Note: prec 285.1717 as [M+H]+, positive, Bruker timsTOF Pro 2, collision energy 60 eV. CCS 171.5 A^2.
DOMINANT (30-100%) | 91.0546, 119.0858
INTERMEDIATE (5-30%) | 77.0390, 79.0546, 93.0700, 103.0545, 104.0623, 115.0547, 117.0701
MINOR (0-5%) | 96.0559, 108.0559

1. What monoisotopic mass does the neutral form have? 284.1637
2. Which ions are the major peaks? 119.0858 C9H11+; 117.0701 C9H9+; 115.0547 C9H7+; 104.0623 C8H8+; 103.0545 C8H7+; 93.0700 C7H9+; 91.0546 C7H7+; 77.0390 C6H5+
3. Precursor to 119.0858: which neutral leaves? C7H10N4O
4. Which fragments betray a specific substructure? 91.0546 = benzyl/tropylium; 77.0390 = phenyl
5. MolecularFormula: C16H20N4O
6. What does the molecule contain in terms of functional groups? amide, tertiary amine, benzene ring
7. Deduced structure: Cc1cc(C)cc(CN(C)CC(=O)Nc2cccnn2)c1
